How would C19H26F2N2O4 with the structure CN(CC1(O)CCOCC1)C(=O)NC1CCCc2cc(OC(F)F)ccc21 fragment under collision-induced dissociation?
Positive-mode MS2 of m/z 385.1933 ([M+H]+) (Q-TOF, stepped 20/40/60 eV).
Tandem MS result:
97.0655;19 C6H9O+
98.0971;4 C6H12N+
109.0454;3
110.0971;5 C7H12N+
128.0631;4
128.1079;28 C7H14NO+
129.0707;12
141.1034;3 C7H13N2O+
146.1186;30 C7H16NO2+
147.0815;28
149.0774;5
157.0677;4
171.1137;44 C8H15N2O2+
197.0782;100 C11H11F2O+
367.1836;27 C19H25F2N2O3+
385.1945;12 C19H27F2N2O4+
